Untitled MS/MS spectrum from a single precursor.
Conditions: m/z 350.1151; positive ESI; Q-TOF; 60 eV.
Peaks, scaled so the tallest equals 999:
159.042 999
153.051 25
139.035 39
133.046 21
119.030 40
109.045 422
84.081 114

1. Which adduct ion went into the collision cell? [M+NH4]+
2. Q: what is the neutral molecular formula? C14H15F3N2O2S
3. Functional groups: nitrile, sulfonamide, benzene ring, trifluoromethyl
4. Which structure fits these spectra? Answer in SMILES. CN(C1(C#N)CCC1)S(=O)(=O)Cc1ccccc1C(F)(F)F
5. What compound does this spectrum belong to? N-(1-cyanocyclobutyl)-N-methyl-1-[2-(trifluoromethyl)phenyl]methanesulfonamide
